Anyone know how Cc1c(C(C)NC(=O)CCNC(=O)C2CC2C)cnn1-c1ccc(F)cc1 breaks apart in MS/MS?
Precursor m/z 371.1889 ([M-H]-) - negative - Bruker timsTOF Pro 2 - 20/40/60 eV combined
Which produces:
>30%:
169.0990 / 371.1890 / 98.0618
5-30%:
201.0838 / 151.0866 / 175.0674
<5%:
272.1193 / 70.0300
